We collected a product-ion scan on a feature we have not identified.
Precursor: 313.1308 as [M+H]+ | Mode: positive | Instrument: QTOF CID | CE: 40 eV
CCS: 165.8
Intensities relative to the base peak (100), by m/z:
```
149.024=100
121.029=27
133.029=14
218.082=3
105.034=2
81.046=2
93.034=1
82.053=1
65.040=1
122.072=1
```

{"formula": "C16H16N4O3", "smiles": "O=C(O)c1cccc(C(=O)N2CCN(c3cnccn3)CC2)c1", "name": "3-[4-(pyrazin-2-yl)piperazine-1-carbonyl]benzoic acid"}
